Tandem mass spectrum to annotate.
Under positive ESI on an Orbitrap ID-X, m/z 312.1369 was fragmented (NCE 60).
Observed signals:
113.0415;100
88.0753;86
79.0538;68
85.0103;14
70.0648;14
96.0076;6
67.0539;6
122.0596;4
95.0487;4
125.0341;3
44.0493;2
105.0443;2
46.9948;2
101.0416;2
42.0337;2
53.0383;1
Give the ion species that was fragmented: [M+H]+
Neutral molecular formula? C14H21N3O3S
Canonical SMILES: O=C(NCC1(N2CCOCC2)CCSCC1)c1ccno1
